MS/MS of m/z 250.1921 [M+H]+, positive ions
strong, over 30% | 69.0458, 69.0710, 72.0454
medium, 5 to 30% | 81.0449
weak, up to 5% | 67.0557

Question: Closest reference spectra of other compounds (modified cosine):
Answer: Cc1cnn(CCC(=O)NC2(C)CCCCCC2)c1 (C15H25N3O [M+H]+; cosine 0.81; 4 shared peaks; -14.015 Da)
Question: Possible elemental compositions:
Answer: C11H24FN3O2 (-1.7 ppm), C14H23N3O (+2.9 ppm), C12H28NO2P (-3.8 ppm), C13H28ClNO (-4.5 ppm), C7H20FN9 (+9.0 ppm)
Question: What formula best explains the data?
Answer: C14H23N3O
Question: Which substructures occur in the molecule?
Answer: amide; pyrazole
Question: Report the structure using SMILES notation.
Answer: CC1CCCC(NC(=O)CCn2cccn2)C1C
Question: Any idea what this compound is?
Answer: N-(2,3-dimethylcyclohexyl)-3-(1H-pyrazol-1-yl)propanamide
Question: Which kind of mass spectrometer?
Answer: Bruker timsTOF Pro 2
Question: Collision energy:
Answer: 60 eV
Question: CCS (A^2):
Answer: 162.9
